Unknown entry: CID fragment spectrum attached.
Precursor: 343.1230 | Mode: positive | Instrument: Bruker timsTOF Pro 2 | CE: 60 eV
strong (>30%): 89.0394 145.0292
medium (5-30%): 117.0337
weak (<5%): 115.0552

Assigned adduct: [M+H]+. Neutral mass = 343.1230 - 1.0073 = 342.1157 Da.
79 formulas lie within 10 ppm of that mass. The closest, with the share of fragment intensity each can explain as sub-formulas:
C10H18N10S2 0.0 ppm, 100%
C17H24ClO3P +1.7 ppm, 100%
C17H18N4O2S +2.0 ppm, 100%
C14H17ClF2N6 -4.1 ppm, 100%
C13H18N4O7 -5.3 ppm, 100%
C10H18N10S2 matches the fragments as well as C17H18N4O2S; still, the formula is C17H18N4O2S (+2.0 ppm, RDBE 11).
Assigned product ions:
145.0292 C9H5O2+, loss of C8H14N4S
117.0337 C8H5O+, loss of C9H14N4OS
89.0394 C7H5+, loss of C10H14N4O2S
Which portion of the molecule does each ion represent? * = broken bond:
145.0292 *C(=O)c1coc2ccccc12
117.0337 *c1coc2ccccc12
Structure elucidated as c1oc2ccccc2c1C(=O)N1CCN(c2nc(CC)ns2)CC1; its formula is C17H18N4O2S.
